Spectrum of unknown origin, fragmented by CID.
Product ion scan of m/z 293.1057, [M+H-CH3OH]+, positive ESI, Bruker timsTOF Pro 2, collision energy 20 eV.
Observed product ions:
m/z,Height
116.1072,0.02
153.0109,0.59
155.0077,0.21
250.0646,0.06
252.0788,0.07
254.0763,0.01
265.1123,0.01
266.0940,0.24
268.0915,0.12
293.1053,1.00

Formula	C16H21ClN2O3
Smiles	CNC(=O)C1(COC)CCCN1C(=O)c1cc(C)cc(Cl)c1
